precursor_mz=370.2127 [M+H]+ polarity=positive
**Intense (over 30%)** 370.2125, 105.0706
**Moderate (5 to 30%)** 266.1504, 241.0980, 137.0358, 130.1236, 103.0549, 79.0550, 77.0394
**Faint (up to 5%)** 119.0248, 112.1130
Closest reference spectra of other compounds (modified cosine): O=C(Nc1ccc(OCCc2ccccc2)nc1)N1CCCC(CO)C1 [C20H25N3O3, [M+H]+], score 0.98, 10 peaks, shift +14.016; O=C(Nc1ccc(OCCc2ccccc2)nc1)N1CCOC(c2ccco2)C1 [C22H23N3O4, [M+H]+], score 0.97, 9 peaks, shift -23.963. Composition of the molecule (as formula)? C21H27N3O3. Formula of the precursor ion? C21H28N3O3+. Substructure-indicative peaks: 77.0394 = phenyl. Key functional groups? alcohol, urea, benzene ring, pyridine, piperidine. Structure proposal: CC(O)C1CCN(C(=O)Nc2ccc(OCCc3ccccc3)nc2)CC1. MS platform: Bruker timsTOF Pro 2. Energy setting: 20/40/60 eV combined. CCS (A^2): 197.6.
